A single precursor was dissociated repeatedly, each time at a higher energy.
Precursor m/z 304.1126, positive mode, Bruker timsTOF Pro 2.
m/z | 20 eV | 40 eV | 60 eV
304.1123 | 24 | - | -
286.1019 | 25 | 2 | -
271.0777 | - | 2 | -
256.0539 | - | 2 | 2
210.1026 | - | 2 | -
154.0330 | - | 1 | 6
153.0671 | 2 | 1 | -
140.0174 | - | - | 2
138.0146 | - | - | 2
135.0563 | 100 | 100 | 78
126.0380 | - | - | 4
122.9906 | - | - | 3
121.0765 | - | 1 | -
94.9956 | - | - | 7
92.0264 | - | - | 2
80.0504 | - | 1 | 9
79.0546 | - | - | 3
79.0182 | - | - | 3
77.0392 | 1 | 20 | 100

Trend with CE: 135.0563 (C7H7N2O+) dominant early, 77.0392 (C6H5+) dominant late.
{"adduct": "[M+H]+", "formula": "C15H17N3O2S", "smiles": "S(C)c1ccc(NC(=O)c2cc(C3CC3)[nH]n2)c(OC)c1"}
